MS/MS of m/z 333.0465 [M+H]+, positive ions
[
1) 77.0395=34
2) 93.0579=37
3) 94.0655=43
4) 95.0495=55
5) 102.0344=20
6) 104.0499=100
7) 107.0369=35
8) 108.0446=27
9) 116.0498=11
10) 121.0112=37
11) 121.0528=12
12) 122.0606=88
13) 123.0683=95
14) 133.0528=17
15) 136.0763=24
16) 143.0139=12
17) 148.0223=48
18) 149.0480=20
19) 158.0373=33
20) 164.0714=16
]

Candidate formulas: C8H15Cl2FN6OS (+0.9 ppm), C16H13ClN2O2S (+1.8 ppm), C14H15ClFO4P (+3.5 ppm), C10H9FN4O8 (-3.7 ppm), C8H14F2N4O4S2 (-9.7 ppm); 110 CHNOPSFCl formulas within 10 ppm
Candidate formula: C16H13ClN2O2S
Assigned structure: C(=O)(CSc1ccc(C#N)cc1)Nc1cc(OC)ccc1Cl
Instrument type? Bruker timsTOF Pro 2
Which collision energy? 60 eV
CCS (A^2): 177.9
